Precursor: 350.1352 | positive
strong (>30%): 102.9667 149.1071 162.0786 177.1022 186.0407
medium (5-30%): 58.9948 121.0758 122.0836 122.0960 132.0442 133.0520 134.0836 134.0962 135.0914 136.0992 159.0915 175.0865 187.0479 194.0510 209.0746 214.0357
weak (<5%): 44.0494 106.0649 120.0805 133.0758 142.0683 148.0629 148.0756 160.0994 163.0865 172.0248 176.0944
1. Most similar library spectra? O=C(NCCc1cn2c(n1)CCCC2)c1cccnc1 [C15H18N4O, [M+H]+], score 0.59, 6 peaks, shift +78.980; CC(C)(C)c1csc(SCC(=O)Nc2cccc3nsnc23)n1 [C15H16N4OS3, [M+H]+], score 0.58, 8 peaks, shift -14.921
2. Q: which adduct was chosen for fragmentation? [M+H]+
3. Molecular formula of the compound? C17H23N3OS2
4. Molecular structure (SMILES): C(C)(C)(C)c1csc(SCC(=O)Nc2ccc(N(C)C)cc2)n1
5. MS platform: Orbitrap ID-X
6. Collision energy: NCE 60
